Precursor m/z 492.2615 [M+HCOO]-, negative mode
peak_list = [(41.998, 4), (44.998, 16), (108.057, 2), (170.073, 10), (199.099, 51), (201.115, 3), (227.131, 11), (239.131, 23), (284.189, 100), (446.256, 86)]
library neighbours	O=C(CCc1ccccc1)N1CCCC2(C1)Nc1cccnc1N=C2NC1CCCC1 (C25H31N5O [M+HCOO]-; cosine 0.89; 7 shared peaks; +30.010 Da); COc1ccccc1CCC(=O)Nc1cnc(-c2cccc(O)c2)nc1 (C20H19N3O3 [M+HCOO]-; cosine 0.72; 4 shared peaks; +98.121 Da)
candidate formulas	C26H33N5O2 (-0.3 ppm), C18H37N7O4S (+1.2 ppm), C23H42FNO2S2 (-1.8 ppm); 37 CHNOPSFCl formulas within 5 ppm
formula	C26H33N5O2
diagnostic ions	41.998 = cyanate
smiles	CCOc1ccc(CC(=O)N2CCC3(CC2)Nc2cccnc2N=C3NC2CCCC2)cc1
name	1-[3'-(CYCLOPENTYLAMINO)-1'H-SPIRO[PIPERIDINE-4,2'-PYRIDO[2,3-B]PYRAZIN]-1-YL]-2-(4-ETHOXYPHENYL)ETHAN-1-ONE
instrument	Orbitrap ID-X
collision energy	stepped or merged NCE 15/20/60
